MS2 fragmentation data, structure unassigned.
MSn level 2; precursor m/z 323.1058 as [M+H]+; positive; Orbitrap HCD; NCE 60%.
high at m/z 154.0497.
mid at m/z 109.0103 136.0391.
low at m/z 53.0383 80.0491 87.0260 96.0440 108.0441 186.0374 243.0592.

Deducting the [M+H]+ adduct from the precursor gives 323.1058 - 1.0073 = 322.0985 Da.
Filtering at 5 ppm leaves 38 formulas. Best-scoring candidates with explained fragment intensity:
C15H18N2O4S -0.6 ppm, 100%
C10H19ClN6O2S +2.0 ppm, 98%
C9H19N6O3PS +2.6 ppm, 100%
C12H19FN2O5S -4.2 ppm, 98%
C10H13F3N6O3 -5.0 ppm, 93%
Coverage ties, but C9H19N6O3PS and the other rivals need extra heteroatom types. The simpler C15H18N2O4S is right (-0.6 ppm; RDBE 8).
Top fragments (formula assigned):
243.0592 C13H11N2OS+, loss of C2H8O3
136.0391 C7H6NO2+, loss of C8H13NO2S
109.0103 C6H5S+, loss of C9H14N2O4
96.0440 C5H6NO+, loss of C10H13NO3S
80.0491 C5H6N+, loss of C10H13NO4S
Suggested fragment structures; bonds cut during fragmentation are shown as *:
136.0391 *C(=O)c1cccn(C)c1=O
109.0103 *CC(*)c1cccs1
96.0440 *c1cccn(*)c1=O
Structure: Cn1cccc(C(=O)NCC(OCCO)c2cccs2)c1=O (C15H18N2O4S).
